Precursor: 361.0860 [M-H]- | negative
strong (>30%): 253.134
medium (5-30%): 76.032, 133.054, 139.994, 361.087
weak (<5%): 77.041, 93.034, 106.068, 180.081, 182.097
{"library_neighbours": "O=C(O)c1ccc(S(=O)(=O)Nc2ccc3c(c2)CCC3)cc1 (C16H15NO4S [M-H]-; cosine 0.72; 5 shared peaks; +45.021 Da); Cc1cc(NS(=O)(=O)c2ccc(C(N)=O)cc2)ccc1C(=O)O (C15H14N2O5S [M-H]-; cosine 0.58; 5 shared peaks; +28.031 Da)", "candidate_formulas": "C17H18N2O5S (-1.0 ppm), C13H14F4N6S (-1.1 ppm), C13H9F3N10 (-8.6 ppm); 127 CHNOPSFCl formulas within 10 ppm", "formula": "C17H18N2O5S", "fragments": "139.994 C6H4O2S-, 133.054 C8H7NO-, 76.032 C6H4-", "smiles": "CNC(=O)c1ccc(S(=O)(=O)N(C)c2ccccc2C(=O)OC)cc1", "instrument": "Bruker timsTOF Pro 2", "collision_energy": "20/40/60 eV combined", "ccs": "181.8"}
